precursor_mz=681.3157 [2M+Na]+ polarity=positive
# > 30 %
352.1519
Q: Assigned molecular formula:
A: C19H23NO4
Q: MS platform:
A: Bruker timsTOF Pro 2
Q: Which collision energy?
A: 40 eV
Q: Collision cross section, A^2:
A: 259.7
